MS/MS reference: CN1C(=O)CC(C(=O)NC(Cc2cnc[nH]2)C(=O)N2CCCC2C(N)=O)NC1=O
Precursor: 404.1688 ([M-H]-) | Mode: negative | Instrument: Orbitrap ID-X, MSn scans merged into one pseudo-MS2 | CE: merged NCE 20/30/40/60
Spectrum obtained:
# big peaks [> 30 %]
108.0566 [C5H6N3-]	113.0719 [C5H9N2O-]	135.0675 [C6H7N4-]	136.0515 [C6H6N3O-]	179.0570 [C7H7N4O2-]	250.1300 [C11H16N5O2-]	293.1356 [C12H17N6O3-]
# mid-size peaks [5–30 %]
41.9983 [CNO-]	81.0457 [C4H5N2-]	205.1089 [C10H13N4O-]	232.1196	404.1673 [C17H22N7O5-]
